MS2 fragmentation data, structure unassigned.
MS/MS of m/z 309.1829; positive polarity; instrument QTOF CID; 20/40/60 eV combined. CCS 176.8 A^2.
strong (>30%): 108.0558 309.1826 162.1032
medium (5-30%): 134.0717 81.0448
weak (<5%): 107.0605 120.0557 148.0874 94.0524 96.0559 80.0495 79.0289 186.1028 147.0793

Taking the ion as [M+H]+, the neutral mass is 309.1829 - 1.0073 = 308.1756 Da.
Mass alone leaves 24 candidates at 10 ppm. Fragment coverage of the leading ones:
C14H21FN6O -1.5 ppm, 100%
C17H20N6 +2.2 ppm, 100%
C16H25ClN4 -3.7 ppm, 99%
C16H24N2O4 +6.5 ppm, 11%
C14H24N6S -8.7 ppm, 100%
Rather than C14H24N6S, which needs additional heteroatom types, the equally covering C17H20N6 is selected (+2.2 ppm, RDBE 11).
MS2 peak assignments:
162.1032 C9H12N3+, loss of C8H9N3
134.0717 C7H8N3+, loss of C10H13N3
108.0558 C5H6N3+, loss of C12H15N3
107.0605 C6H7N2+, loss of C11H14N4
81.0448 C4H5N2+, loss of C13H16N4
Proposed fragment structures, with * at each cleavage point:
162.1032 *C1CCN(c2cccnn2)CC1
81.0448 *c1cccnn1
Identity: 4,6-dimethyl-2-{[1-(pyridazin-3-yl)piperidin-4-yl]amino}pyridine-3-carbonitrile, C17H20N6, structure Cc1cc(C)c(C#N)c(NC2CCN(c3cccnn3)CC2)n1.
